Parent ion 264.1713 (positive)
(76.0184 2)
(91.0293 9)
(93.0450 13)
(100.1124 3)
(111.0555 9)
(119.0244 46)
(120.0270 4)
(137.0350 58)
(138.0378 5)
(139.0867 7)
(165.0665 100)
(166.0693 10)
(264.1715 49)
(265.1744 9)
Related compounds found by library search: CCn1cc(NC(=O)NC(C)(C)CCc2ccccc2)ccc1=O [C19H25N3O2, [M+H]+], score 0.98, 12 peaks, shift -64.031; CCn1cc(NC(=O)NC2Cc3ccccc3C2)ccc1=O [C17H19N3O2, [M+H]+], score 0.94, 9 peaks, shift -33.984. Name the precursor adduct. [M+H]+. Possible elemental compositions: C7H21N9S (-0.1 ppm), C14H21N3O2 (+2.5 ppm), C12H26NO3P (-3.8 ppm); 7 CHNOPSFCl formulas within 10 ppm. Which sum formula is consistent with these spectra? C14H21N3O2. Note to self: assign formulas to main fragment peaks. 165.0665 C8H9N2O2+, 137.0350 C6H5N2O2+, 119.0244 C6H3N2O+. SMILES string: CCn1cc(NC(=O)NC2CCCCC2)ccc1=O. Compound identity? 1-cyclohexyl-3-(1-ethyl-6-oxo-1,6-dihydropyridin-3-yl)urea. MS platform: Bruker timsTOF Pro 2. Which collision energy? stepped 20/40/60 eV. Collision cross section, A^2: 171.0.
